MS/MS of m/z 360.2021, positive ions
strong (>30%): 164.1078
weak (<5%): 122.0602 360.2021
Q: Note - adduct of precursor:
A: [M+H]+
Q: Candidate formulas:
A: C18H33NO2S2 (-1.2 ppm), C18H25N5O3 (-2.6 ppm), C11H30N5O6P (+4.0 ppm), C12H31Cl2N7O (-5.3 ppm), C16H32F3NS2 (+5.6 ppm); 40 CHNOPSFCl formulas within 10 ppm
Q: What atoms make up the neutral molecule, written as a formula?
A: C18H25N5O3
Q: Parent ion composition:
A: C18H26N5O3+
Q: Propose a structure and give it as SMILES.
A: Cc1cc(C(=O)N2CC3COCC3(c3nnc(N)o3)C2)c(C)n1C(C)C
Q: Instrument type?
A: Bruker timsTOF Pro 2
Q: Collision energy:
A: 20 eV
Q: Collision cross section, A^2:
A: 188.6
